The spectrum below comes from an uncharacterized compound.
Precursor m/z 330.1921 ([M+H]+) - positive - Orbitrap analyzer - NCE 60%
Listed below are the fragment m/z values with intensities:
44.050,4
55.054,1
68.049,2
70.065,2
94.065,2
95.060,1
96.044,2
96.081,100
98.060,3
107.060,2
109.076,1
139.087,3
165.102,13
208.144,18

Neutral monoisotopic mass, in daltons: 329.1852. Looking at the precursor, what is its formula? C17H24N5O2+. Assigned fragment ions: 208.144 C11H18N3O+; 165.102 C9H13N2O+; 139.087 C7H11N2O+; 96.081 C6H10N+; 44.050 C2H6N+. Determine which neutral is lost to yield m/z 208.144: C6H6N2O. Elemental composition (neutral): C17H23N5O2. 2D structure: CC(C)c1nnc(C2CCN(CC(=O)Nc3cccnc3)CC2)o1.
